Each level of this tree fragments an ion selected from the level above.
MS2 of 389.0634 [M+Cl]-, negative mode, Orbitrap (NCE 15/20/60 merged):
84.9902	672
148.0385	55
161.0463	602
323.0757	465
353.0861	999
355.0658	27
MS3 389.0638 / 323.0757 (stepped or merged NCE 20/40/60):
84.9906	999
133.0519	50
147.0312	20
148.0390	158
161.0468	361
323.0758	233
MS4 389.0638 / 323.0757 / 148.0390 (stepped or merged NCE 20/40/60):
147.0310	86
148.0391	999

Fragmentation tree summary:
C15H13ClF3N4O3-, minus CH3ClO gives C14H10F3N4O2-, minus C8H6F3O gives C6H4N4O-
Question: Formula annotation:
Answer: C15H13F3N4O3
Question: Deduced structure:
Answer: Cc1noc2ncnc(NC(CO)c3ccccc3OC(F)(F)F)c12
